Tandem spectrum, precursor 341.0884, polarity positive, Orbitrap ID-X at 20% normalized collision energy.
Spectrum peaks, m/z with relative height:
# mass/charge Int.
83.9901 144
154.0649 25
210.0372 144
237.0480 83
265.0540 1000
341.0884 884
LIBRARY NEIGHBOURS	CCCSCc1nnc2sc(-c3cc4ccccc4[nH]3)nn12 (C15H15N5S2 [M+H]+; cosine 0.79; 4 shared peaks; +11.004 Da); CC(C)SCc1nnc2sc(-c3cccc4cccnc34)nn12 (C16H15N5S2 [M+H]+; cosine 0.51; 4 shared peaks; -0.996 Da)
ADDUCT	[M+H]+
FORMULA	C17H16N4S2
FRAGMENTS	265.0540 C14H9N4S+
SMILES	CCCSCc1nnc2sc(-c3cccc4ccccc34)nn12
